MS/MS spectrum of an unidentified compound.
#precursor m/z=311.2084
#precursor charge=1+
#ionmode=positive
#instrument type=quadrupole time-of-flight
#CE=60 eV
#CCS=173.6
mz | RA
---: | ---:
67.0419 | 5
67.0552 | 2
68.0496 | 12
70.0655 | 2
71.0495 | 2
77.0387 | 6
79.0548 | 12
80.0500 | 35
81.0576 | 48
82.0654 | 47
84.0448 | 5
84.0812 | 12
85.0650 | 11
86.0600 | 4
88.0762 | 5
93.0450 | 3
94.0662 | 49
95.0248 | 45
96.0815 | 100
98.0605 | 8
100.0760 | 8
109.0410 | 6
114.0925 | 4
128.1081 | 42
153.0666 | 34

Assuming [M+H]+, subtracting the adduct gives 311.2084 - 1.0073 = 310.2011 Da for the neutral.
14 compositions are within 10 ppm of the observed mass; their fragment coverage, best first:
C15H26N4O3 +2.0 ppm, 100%
C13H23FN8 -6.0 ppm, 74%
C9H27N8O2P +5.4 ppm, 73%
C10H24F2N8O -9.6 ppm, 72%
Fragment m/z 95.0248 (C4H3N2O+) is derivable from C15H26N4O3 only; C13H23FN8 lacks the atoms for it.
Given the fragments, C15H26N4O3 is the most plausible formula (+2.0 ppm; RDBE 5).
Here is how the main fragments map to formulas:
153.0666 C7H9N2O2+, loss of C8H18N2O
128.1081 C7H14NO+, loss of C8H13N3O2
96.0815 C6H10N+, loss of C9H17N3O3
95.0248 C4H3N2O+, loss of C11H24N2O2
94.0662 C6H8N+, loss of C9H19N3O3
84.0812 C5H10N+, loss of C10H17N3O3
82.0654 C5H8N+, loss of C10H19N3O3
81.0576 C5H7N+, loss of C10H20N3O3
80.0500 C5H6N+, loss of C10H21N3O3
Each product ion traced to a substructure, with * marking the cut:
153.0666 *C(=O)c1ccn(CCOC)n1
128.1081 *CC1CC(OC)CN1C
96.0815 *CC1CC(*)CN1C
95.0248 *C(=O)c1ccn(*)n1
The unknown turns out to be N-{[(2S,4S)-4-methoxy-1-methylpyrrolidin-2-yl]methyl}-1-(2-methoxyethyl)-N-methyl-1H-pyrazole-3-carboxamide; its formula is C15H26N4O3 and its SMILES is COCCn1ccc(C(=O)N(C)CC2CC(OC)CN2C)n1.
